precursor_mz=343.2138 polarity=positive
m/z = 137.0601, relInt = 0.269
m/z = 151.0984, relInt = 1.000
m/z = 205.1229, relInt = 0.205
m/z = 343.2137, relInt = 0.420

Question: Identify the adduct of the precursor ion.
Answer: [M+H]+
Question: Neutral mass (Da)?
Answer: 342.2056
Question: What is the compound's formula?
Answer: C19H26N4O2
Question: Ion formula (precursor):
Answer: C19H27N4O2+
Question: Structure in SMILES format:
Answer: COc1ccc(CNc2nccc(N(C)C)n2)c(OC2CCCC2)c1
Question: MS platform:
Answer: Bruker timsTOF Pro 2
Question: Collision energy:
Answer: 20 eV
Question: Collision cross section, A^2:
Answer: 187.1
